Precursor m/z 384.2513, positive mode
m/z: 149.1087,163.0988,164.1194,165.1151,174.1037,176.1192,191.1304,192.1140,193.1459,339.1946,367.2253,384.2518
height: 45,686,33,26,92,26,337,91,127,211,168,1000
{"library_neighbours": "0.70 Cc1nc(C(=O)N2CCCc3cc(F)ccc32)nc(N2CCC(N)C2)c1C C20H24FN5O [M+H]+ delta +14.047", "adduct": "[M+H]+", "neutral_mass": "383.2434", "candidate_formulas": "C18H38ClNO5 (+0.5 ppm), C20H29N7O (+1.7 ppm), C20H37N3S2 (+3.0 ppm), C19H33N3O5 (+5.2 ppm), C22H38ClNS (+7.0 ppm); 35 CHNOPSFCl formulas within 10 ppm", "formula": "C20H29N7O", "fragments": "367.2253 C20H27N6O+; 339.1946 C18H23N6O+; 193.1459 C10H17N4+; 191.1304 C10H15N4+; 163.0988 C8H11N4+", "neutral_losses": "H3N (ammonia) to 367.2253", "groups": "amide, primary amine, piperidine, pyrrolidine, pyrazole, pyrimidine", "smiles": "Cc1nc(C(=O)N2CCC(c3ccn(C)n3)CC2)nc(N2CCC(N)C2)c1C", "instrument": "Bruker timsTOF Pro 2", "collision_energy": "40 eV", "ccs": "201.6"}
